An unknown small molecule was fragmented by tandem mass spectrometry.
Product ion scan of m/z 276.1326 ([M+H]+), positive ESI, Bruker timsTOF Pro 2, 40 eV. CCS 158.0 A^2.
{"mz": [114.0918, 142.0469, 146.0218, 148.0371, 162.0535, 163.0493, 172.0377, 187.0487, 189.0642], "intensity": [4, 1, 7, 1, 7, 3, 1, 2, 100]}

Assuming [M+H]+, what neutral mass results? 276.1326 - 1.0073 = 275.1253 Da.
Mass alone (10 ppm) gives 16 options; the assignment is C12H16F3N3O, error +2.8 ppm, RDBE 5.
Identify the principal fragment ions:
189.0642 C8H8F3N2+, loss of morpholine (C4H9NO)
163.0493 C6H6F3N2+, loss of C6H11NO
146.0218 C6H3F3N+, loss of C6H14N2O
114.0918 C6H12NO+, loss of C6H5F3N2
Output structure FC(F)(F)c1ccc(NCCN2CCOCC2)nc1, formula C12H16F3N3O.
Isomers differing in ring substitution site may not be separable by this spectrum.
